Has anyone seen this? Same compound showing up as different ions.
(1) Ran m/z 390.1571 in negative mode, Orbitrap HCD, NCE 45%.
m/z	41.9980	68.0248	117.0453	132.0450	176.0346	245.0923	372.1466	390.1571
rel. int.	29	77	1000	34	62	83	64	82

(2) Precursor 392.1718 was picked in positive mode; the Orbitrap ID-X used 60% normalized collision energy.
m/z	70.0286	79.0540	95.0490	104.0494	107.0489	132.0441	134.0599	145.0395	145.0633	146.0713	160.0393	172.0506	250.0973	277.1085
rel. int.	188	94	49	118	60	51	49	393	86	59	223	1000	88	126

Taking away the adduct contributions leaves 391.1644 from 390.1571 as [M-H]-; 391.1645 from 392.1718 as [M+H]+.
1. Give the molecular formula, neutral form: C21H21N5O3
2. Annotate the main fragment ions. from the [M+H]+ precursor, 277.1085 C16H13N4O+, 172.0506 C9H6N3O+, 160.0393 C9H6NO2+, 145.0395 C8H5N2O+, 70.0286 C3H4NO+
3. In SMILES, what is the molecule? Cc1c(NC(=O)c2ccc(-n3cnnc3)cc2)cccc1C(=O)N1CCOCC1
